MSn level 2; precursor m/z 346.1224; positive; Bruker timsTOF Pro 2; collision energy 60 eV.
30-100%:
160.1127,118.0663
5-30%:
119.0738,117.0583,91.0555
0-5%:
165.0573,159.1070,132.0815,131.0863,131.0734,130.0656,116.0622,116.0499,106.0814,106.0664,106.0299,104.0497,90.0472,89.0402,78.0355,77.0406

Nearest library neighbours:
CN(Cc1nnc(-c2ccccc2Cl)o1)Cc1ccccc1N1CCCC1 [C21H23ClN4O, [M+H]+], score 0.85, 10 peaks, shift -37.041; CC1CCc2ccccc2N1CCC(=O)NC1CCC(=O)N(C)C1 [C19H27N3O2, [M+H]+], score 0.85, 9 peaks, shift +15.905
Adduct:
[M+H]+
Calc. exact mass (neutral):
345.1147
Candidate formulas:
C17H19N3O3S (+1.2 ppm), C12H14F3N7O2 (-2.9 ppm), C13H20F4NO3P (+9.9 ppm); 72 CHNOPSFCl formulas within 10 ppm
Which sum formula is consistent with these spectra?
C17H19N3O3S
Precursor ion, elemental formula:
C17H20N3O3S+
MS2 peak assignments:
118.0663 C8H8N+, 117.0583 C8H7N+, 106.0664 C7H8N+, 91.0555 C7H7+, 78.0355 C2H8NS+
Structure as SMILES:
C(NC(=O)c1ccccn1)c1ccc(S(=O)(=O)N2CCCC2)cc1
